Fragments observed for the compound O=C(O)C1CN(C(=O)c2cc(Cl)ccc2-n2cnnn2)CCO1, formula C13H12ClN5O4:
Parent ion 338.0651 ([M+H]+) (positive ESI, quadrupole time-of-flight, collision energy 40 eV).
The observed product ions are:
• 86.0608 | 5 = C4H8NO+
• 123.9954 | 58 = C6H3ClN+
• 151.0062 | 16
• 166.0061 | 8 = C8H5ClNO+
• 179.0013 | 100
• 180.0095 | 13
• 185.0593 | 3
• 208.0282 | 9
• 211.0745 | 3
• 220.0278 | 6
• 264.0547 | 3
